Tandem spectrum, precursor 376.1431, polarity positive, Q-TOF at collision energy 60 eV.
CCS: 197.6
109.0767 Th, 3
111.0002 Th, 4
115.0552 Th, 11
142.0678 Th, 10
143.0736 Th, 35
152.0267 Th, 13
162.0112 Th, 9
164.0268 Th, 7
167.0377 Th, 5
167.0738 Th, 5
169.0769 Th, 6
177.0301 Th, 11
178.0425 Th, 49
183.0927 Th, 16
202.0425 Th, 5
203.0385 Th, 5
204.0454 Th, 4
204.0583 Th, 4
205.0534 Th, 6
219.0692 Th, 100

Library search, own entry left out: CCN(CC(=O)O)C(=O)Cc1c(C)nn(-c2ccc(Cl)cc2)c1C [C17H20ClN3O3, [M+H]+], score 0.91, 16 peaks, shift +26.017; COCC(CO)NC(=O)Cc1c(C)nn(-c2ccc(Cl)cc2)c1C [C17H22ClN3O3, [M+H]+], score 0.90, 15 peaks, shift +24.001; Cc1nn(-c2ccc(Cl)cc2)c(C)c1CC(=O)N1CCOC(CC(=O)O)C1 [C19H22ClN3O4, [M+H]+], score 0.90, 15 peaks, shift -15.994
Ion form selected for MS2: [M+H]+
So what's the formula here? C19H22ClN3O3
Proposed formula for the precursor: C19H23ClN3O3+
Any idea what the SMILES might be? Cc1nn(-c2ccc(Cl)cc2)c(C)c1CC(=O)N1CCC(C(=O)O)CC1
